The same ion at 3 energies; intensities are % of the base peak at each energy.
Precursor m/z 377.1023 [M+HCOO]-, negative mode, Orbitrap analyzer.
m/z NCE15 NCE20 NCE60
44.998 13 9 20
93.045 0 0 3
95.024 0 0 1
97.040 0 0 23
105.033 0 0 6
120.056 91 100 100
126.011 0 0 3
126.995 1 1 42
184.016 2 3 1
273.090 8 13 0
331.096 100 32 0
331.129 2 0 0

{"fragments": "331.096 C16H16ClN4O2-", "formula": "C16H17ClN4O2", "smiles": "Cc1cc2n(CCNC(=O)COc3ccc(Cl)cc3)ccn2n1"}
